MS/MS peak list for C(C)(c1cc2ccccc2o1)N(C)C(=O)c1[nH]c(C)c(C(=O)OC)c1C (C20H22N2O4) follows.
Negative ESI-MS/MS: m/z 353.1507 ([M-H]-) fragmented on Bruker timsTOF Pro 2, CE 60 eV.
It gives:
[93.034, 0.19]; [106.042, 0.39] = C7H6O-; [119.050, 0.27] = C8H7O-; [133.066, 0.72] = C9H9O-; [144.045, 1.00] = C9H6NO-; [147.081, 0.18] = C10H11O-; [172.077, 0.36] = C11H10NO-; [174.093, 0.49] = C11H12NO-
